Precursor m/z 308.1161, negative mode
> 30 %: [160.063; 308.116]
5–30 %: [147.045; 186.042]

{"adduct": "[M-H]-", "formula": "C16H15N5O2", "fragments": "186.042 C8H4N5O-, 160.063 C7H6N5-, 147.045 C9H7O2-", "groups": "amide; methoxy; benzene ring; pyridine", "smiles": "COc1cccc(CC(=O)Nc2nnc(-c3ccccn3)[nH]2)c1", "instrument": "Bruker timsTOF Pro 2", "collision_energy": "20 eV", "ccs": "171.3"}
